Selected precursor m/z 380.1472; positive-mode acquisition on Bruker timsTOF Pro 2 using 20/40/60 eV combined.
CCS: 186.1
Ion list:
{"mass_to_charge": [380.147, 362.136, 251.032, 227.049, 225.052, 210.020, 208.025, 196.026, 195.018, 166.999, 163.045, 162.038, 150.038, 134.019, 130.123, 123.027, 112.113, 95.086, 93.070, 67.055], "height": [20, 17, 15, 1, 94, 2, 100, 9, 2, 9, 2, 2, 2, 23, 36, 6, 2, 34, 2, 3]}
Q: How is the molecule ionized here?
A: [M+H]+
Q: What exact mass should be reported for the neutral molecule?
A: 379.1388
Q: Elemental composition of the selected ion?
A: C18H26N3O2S2+
Q: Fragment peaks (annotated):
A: 225.052 C10H13N2S2+; 208.025 C10H10NS2+; 130.123 C7H16NO+
Q: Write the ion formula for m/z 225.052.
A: C10H13N2S2+
Q: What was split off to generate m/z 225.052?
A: C8H13NO2
Q: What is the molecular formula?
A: C18H25N3O2S2
Q: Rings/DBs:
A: 8
Q: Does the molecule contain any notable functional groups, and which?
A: alcohol; urea; thiophene; thiazole
Q: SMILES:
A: Cc1nc(-c2ccc(CCNC(=O)NC3CCCCC3CO)s2)cs1
Q: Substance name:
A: 1-[2-(hydroxymethyl)cyclohexyl]-3-{2-[5-(2-methyl-1,3-thiazol-4-yl)thiophen-2-yl]ethyl}urea
